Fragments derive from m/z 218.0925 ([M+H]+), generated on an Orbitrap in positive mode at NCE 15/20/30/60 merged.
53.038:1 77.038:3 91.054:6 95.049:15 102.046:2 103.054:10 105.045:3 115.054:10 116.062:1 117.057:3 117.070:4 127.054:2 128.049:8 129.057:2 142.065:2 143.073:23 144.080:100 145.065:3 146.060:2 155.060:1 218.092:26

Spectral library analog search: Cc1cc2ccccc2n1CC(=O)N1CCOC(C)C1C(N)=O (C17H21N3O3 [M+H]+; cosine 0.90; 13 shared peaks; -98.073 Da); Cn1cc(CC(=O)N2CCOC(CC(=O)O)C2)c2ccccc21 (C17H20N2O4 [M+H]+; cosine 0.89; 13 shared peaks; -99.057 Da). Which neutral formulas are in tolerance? C11H11N3O2 (+0.4 ppm), C6H12ClN7 (+4.4 ppm), C8H12FN3O3 (-4.8 ppm); 5 CHNOPSFCl formulas within 5 ppm. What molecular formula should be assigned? C11H11N3O2. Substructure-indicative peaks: 77.038 = phenyl. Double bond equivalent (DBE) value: 8. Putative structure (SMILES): Cc1c(CC(=O)O)nnn1-c1ccccc1.
